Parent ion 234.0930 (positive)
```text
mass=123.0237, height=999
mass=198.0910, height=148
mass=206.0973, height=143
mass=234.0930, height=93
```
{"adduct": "[M+H-H2O]+", "candidate_formulas": "C6H14FN7OS (-0.7 ppm), C13H14FNO3 (+2.1 ppm), C10H15F2NO4 (-2.5 ppm), C10H19Cl2N3 (+2.7 ppm), C9H13N7S (+3.9 ppm); 7 CHNOPSFCl formulas within 5 ppm", "formula": "C13H14FNO3", "fragments": "206.0973 C12H13FNO+, 198.0910 C13H12NO+, 123.0237 C7H4FO+", "groups": "carboxylic acid; amide; benzene ring; piperidine; aryl fluoride", "smiles": "O=C(O)C1CCCN(C(=O)c2ccc(F)cc2)C1", "instrument": "Orbitrap ID-X", "collision_energy": "NCE 20%"}
